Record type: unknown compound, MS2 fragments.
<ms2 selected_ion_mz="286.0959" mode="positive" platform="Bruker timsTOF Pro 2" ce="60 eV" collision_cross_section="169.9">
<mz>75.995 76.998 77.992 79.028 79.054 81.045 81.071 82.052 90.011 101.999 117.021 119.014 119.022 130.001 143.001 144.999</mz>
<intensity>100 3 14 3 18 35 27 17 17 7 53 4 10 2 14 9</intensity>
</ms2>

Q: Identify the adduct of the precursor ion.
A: [M+H]+
Q: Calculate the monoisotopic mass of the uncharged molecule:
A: 285.0880
Q: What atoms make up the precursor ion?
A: C12H17ClN3O3+
Q: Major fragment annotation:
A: 117.021 C4H6ClN2+; 82.052 C4H6N2+; 81.071 C6H9+; 81.045 C4H5N2+; 79.054 C6H7+
Q: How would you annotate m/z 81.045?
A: C4H5N2+
Q: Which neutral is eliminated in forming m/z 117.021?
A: C8H11NO3
Q: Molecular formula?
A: C12H16ClN3O3
Q: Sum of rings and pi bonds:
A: 6
Q: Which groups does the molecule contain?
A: carboxylic acid, amide, pyrazole, aryl chloride
Q: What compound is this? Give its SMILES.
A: O=C(NC1CCC(C(=O)O)CC1)c1c(Cl)cnn1C
